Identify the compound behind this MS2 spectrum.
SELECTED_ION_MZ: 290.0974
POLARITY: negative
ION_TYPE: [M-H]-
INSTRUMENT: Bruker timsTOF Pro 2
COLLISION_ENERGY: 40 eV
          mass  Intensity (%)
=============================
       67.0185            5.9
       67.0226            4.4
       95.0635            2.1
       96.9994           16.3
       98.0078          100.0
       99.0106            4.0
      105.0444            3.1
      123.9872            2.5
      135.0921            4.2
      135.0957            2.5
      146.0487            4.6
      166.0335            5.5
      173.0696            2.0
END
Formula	C14H17N3O2S
Groups	amide, thiophene, pyrazole
Smiles	C1CC(C(=O)Nc2ccsc2)C(c2cnn(C)c2C)O1
